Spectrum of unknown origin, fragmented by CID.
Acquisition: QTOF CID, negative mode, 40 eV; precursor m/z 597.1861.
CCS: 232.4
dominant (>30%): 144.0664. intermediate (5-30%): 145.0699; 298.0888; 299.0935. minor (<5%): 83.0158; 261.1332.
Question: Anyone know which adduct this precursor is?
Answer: [2M-H]-
Question: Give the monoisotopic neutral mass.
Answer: 299.0969
Question: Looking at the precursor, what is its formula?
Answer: C28H29F4N2O8-
Question: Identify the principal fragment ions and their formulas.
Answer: 144.0664 C6H10NO3-
Question: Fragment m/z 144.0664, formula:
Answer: C6H10NO3-
Question: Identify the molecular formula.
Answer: C14H15F2NO4
Question: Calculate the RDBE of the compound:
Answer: 7
Question: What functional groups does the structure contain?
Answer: carboxylic acid; amide; benzene ring; morpholine; aryl fluoride
Question: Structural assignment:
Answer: O=C(O)CC1COCCN1C(=O)Cc1c(F)cccc1F
